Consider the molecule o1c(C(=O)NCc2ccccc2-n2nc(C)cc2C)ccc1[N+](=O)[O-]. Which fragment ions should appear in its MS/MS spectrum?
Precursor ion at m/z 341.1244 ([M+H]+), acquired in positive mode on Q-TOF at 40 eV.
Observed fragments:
# ≤ 5 %
117.071 127.055 130.066 141.071 158.097 [C11H12N+] 184.100 [C12H12N2+]
# 5–30 %
143.074 144.082 167.074 [C12H9N+] 168.082 [C12H10N+] 169.079 170.085 [C11H10N2+]
# > 30 %
185.108 [C12H13N2+]
Collision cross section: 181.7
